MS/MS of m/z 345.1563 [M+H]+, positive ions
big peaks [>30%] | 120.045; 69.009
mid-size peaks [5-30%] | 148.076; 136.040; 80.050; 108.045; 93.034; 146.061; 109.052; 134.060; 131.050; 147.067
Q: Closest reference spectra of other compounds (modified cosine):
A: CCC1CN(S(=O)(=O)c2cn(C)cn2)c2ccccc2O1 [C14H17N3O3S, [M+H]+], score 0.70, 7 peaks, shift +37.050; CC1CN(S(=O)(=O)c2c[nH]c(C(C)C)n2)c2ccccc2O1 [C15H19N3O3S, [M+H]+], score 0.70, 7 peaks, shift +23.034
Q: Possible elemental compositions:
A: C17H20N4O4 (+1.7 ppm), C13H25FO9 (+2.2 ppm), C17H28O3S2 (+3.0 ppm), C19H27Cl2F (+4.8 ppm); 61 CHNOPSFCl formulas within 10 ppm
Q: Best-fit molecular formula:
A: C17H20N4O4
Q: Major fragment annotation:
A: 148.076 C9H10NO+, 146.061 C9H8NO+, 136.040 C7H6NO2+, 134.060 C8H8NO+, 120.045 C7H6NO+, 108.045 C6H6NO+, 93.034 C6H5O+, 80.050 C5H6N+
Q: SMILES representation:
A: CCn1nc(C)c([N+](=O)[O-])c1C(=O)N1CC(C)(C)Oc2ccccc21
Q: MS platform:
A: Bruker timsTOF Pro 2
Q: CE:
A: 60 eV
Q: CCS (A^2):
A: 175.5
